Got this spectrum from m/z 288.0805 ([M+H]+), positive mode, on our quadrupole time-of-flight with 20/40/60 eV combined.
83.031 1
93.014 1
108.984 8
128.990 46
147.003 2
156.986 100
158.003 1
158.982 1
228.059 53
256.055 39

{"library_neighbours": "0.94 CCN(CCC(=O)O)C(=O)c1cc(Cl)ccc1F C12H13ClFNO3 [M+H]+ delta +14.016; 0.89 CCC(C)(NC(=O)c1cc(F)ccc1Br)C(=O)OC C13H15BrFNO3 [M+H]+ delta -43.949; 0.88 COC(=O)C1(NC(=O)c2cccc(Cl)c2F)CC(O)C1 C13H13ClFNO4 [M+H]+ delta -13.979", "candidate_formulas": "C22H9N (-1.0 ppm), C8H12F3N3O5 (+1.1 ppm), C13H15ClFNO3 (+2.7 ppm); 42 CHNOPSFCl formulas within 10 ppm", "formula": "C13H15ClFNO3", "smiles": "COC(=O)C(C)(C)CNC(=O)c1cccc(F)c1Cl"}
